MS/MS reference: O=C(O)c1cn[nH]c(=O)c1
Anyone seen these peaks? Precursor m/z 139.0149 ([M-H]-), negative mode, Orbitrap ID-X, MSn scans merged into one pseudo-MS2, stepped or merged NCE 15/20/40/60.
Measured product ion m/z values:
strong (>30%): 41.9983 95.0249
medium (5-30%): 52.0191 139.0150
